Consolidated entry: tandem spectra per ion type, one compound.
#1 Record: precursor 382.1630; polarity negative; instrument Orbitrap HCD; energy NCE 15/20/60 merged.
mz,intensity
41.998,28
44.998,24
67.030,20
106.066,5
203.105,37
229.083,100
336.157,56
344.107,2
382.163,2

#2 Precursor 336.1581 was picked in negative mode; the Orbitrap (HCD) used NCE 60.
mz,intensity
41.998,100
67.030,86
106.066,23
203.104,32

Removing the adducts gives 337.1648 from 382.1630 as [M+HCOO]-; 337.1654 from 336.1581 as [M-H]-.
formula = C17H19N7O
fragments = from the [M+HCOO]- precursor, 336.157 C17H18N7O-; 229.083 C10H9N6O-; 203.105 C9H11N6-; 67.030 C3H3N2-; 41.998 CNO-
smiles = c1cc(C)ccc1NC(=O)NCCNc1ccc(-n2cccn2)nn1
name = 1-(2-((6-(1H-pyrazol-1-yl)pyridazin-3-yl)amino)ethyl)-3-(p-tolyl)urea
